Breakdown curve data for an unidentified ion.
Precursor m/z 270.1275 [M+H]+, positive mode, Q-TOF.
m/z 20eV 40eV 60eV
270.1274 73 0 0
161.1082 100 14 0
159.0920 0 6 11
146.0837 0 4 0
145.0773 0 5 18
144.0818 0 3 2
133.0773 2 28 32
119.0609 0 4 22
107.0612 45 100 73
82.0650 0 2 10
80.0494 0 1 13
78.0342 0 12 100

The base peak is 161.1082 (C10H13N2+) when the collision energy is low and 78.0342 (C5H4N+) when it is high.
formula	C12H19N3O2S
smiles	CN(C1CCN(c2ccccn2)CC1)S(C)(=O)=O
